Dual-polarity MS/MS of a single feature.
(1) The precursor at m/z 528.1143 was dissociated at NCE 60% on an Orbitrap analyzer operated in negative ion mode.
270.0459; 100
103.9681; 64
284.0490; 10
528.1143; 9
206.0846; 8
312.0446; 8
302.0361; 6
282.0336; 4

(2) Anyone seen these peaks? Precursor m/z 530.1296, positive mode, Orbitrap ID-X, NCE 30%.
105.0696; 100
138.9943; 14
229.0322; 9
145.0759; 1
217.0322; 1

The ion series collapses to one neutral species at 529.1216 from 528.1143 as [M-H]-; 529.1223 from 530.1296 as [M+H]+.
Q: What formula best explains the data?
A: C29H24ClN3O3S
Q: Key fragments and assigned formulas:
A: from the [M+H]+ precursor, 229.0322 C13H9O2S+; 138.9943 C7H4ClO+; 105.0696 C8H9+
Q: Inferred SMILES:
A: c1(CN(Cc2ccc(-c3ccccc3S(=O)(=O)NC#N)cc2)C(=O)c2ccccc2Cl)ccc(C)cc1
